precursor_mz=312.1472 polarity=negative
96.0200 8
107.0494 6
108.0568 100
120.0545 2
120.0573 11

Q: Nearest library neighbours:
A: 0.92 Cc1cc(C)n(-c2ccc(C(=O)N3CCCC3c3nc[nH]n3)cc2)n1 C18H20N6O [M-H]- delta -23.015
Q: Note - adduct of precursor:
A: [M-H]-
Q: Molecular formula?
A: C16H19N5O2
Q: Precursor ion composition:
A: C16H18N5O2-
Q: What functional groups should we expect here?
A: amide; pyridine
Q: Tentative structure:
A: O=C(NCC1CCOC1c1ncn[nH]1)c1cccnc1C1CC1
Q: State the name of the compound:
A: 2-cyclopropyl-N-{[(2S,3S)-2-(1H-1,2,4-triazol-5-yl)oxolan-3-yl]methyl}pyridine-3-carboxamide
Q: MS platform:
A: Bruker timsTOF Pro 2
Q: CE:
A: 60 eV
Q: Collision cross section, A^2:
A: 176.9
